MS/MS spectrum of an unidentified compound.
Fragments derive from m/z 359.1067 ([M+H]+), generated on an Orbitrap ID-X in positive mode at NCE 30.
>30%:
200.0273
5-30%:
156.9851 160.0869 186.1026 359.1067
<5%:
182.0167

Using [M+H]+, the arithmetic 359.1067 - 1.0073 gives 358.0994 Da for M.
Formula: C18H16ClFN4O, -0.7 ppm, RDBE 12 (one of 57 candidates at 5 ppm).
Taking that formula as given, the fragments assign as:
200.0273 C9H8ClFNO+, loss of C9H9N3
186.1026 C11H12N3+, loss of C7H5ClFNO
160.0869 C9H10N3+, loss of C9H7ClFNO
156.9851 C7H3ClFO+, loss of C11H14N4
Solution: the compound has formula C18H16ClFN4O and SMILES Cc1cc(-c2cccnc2)nn1CCNC(=O)c1c(F)cccc1Cl.
